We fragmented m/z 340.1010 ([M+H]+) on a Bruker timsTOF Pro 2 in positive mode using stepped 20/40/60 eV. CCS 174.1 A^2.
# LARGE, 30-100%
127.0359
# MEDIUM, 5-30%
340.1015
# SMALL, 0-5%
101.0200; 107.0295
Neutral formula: C17H11F2N5O. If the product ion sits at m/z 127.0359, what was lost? C10H7N5O. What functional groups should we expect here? benzene ring, pyrazole, aryl fluoride. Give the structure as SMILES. O=c1c2cnn(-c3ccccc3)c2nnn1Cc1ccc(F)cc1F.
